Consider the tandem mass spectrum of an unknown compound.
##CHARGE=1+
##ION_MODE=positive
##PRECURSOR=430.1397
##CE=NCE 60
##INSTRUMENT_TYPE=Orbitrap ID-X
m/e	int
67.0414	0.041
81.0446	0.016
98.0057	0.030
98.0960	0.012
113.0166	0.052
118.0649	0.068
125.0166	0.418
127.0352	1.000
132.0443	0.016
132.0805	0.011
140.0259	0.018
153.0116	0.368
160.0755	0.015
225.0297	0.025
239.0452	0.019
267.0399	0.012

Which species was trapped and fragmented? [M+H]+. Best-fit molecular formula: C22H21F2N3O2S. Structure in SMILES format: O=C(CSc1ncc(CO)n1Cc1c(F)cccc1F)N1CCCc2ccccc21.
